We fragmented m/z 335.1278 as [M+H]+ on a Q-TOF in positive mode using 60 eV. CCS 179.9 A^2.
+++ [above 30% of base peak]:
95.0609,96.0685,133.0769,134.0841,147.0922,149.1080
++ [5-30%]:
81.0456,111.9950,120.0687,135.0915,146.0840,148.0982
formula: C16H19ClN4O2
smiles: N(C(=O)c1ccc(Cl)cn1)C(c1nccn1C)C1CCOCC1
